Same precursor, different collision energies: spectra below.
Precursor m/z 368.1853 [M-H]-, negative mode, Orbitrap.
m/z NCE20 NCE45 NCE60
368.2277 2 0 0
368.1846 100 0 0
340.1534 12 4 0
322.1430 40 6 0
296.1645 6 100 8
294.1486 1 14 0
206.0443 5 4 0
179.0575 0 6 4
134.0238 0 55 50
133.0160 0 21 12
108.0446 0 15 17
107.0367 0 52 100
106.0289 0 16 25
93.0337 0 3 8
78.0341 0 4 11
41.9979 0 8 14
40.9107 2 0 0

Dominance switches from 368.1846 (C22H26NO4-) to 107.0367 (C6H5NO-) across the collision energy range.
fragments	340.1534 C20H22NO4-, 322.1430 C20H20NO3-, 296.1645 C19H22NO2-, 294.1486 C19H20NO2-, 134.0238 C7H4NO2-, 133.0160 C7H3NO2-, 108.0446 C6H6NO-, 107.0367 C6H5NO-
formula	C22H27NO4
smiles	CC(C)Cc1ccc(C(C)C(=O)Nc2ccc(O)c(C(=O)OCC)c2)cc1
